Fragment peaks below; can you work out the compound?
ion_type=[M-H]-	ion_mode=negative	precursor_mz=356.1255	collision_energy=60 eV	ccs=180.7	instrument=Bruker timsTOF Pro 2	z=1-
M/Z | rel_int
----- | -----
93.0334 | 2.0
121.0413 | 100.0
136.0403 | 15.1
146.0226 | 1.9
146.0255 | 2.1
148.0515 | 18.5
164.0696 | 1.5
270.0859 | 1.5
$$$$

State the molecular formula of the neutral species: C18H19N3O5
Which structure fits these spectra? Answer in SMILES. CCOc1ncnc2c1CN(C(=O)c1cccc(OCC(=O)O)c1)CC2
